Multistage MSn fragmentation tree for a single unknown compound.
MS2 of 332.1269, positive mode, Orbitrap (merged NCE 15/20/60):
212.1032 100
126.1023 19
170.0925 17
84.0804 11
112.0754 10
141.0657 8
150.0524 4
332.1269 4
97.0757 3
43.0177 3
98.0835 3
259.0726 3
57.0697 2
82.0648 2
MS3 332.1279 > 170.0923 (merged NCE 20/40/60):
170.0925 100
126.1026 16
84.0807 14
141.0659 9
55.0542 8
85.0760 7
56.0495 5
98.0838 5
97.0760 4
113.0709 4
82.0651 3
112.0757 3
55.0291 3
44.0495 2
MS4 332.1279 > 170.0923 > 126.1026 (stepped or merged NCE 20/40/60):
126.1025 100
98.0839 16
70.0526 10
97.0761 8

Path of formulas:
C13H22N3O5S+ -(C6H10O3S)-> C7H12N3O2+ -(CO2)-> C6H12N3+
Give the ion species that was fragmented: [M+H]+
State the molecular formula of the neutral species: C13H21N3O5S
Canonical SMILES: CC(C)(C)S(=O)(=O)CC(=O)N1CCCC(c2n[nH]c(=O)o2)C1
